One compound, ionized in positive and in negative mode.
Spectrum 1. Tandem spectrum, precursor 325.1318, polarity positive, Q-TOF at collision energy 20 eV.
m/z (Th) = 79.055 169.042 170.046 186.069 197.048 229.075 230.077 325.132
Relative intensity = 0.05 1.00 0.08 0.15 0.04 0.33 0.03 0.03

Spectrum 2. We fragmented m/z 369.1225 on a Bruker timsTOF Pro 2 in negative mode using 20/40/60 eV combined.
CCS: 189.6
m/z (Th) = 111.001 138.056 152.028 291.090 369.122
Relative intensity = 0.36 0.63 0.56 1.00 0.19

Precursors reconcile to 324.1245 from 325.1318 as [M+H]+; 324.1243 from 369.1225 as [M+HCOO]-.
Formula: C16H21ClN2O3
Fragments: from the [M+H]+ precursor, 229.075 C10H14ClN2O2+, 197.048 C9H10ClN2O+, 186.069 C9H13ClNO+, 169.042 C9H10ClO+, 79.055 C6H7+
Smiles: COCC(NC(=O)NC1C=CC(CO)C1)c1ccc(Cl)cc1
